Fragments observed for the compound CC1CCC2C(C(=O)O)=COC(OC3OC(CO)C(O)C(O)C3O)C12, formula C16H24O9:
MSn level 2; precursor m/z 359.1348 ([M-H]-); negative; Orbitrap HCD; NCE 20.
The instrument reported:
**minor [0-5%]** 59.013, 89.024, 101.024, 223.097
**intermediate [5-30%]** 109.065, 135.081
**dominant [30-100%]** 153.091, 197.081, 359.134
